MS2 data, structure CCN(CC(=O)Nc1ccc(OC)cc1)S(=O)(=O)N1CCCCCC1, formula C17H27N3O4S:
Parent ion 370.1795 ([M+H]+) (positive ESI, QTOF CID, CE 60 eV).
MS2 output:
70.0653 (5, C4H8N+), 77.0390 (3, C6H5+), 93.9960 (10, CH4NO2S+), 95.0495 (17, C6H7O+), 96.0814 (3, C6H10N+), 98.0968 (15, C6H12N+), 100.1126 (13, C6H14N+), 122.0278 (9, C3H8NO2S+), 122.0605 (100, C7H8NO+), 134.0600 (4, C8H8NO+), 136.0763 (5, C8H10NO+), 162.0580 (4, C6H12NO2S+)
CCS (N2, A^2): 186.3
